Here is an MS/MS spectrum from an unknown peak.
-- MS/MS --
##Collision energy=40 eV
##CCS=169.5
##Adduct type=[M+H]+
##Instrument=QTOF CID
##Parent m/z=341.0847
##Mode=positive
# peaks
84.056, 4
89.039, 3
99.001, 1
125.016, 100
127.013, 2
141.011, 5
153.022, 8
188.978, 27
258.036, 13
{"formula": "C14H17ClN4O2S", "smiles": "Cc1cccc(Cl)c1S(=O)(=O)N1CCCC1c1nncn1C", "name": "3-[1-(2-chloro-6-methylbenzenesulfonyl)pyrrolidin-2-yl]-4-methyl-4H-1,2,4-triazole"}
